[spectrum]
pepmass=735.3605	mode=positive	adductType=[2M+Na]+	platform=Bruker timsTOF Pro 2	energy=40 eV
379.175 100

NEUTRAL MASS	356.1848
FORMULA	C19H24N4O3
PRECURSOR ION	C38H48N8NaO6+
FRAGMENTS	379.175 C19H24N4NaO3+
